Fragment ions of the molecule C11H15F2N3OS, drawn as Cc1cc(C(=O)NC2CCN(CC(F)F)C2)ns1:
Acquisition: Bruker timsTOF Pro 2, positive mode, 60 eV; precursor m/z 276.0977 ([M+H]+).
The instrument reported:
m=70.9962;h=15
m=74.0415;h=14 [C3H5FN+]
m=83.0740;h=16 [C5H9N+]
m=92.0317;h=82 [C3H4F2N+]
m=92.0504;h=12
m=94.0471;h=25 [C3H6F2N+]
m=98.0071;h=100
m=114.0724;h=10 [C6H9FN+]
m=125.0180;h=10
m=126.0016;h=53 [C5H4NOS+]
m=132.0627;h=19 [C6H8F2N+]
m=134.0785;h=48 [C6H10F2N+]
CCS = 159.4
